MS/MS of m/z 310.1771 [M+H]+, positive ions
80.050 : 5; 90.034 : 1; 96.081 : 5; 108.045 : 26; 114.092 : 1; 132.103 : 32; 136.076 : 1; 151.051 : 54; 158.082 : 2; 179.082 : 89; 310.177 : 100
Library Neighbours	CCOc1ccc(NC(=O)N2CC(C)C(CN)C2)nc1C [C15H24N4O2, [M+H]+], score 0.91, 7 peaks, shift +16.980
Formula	C15H23N3O4
Fragments	179.082 C9H11N2O2+; 151.051 C7H7N2O2+; 132.103 C6H14NO2+; 108.045 C6H6NO+; 96.081 C6H10N+; 80.050 C5H6N+
Smiles	C1(CO)CN(C(=O)Nc2ccc(OCC)c(C)n2)CC1CO
Instrument	Bruker timsTOF Pro 2
Collision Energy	20/40/60 eV combined
Ccs	178.7
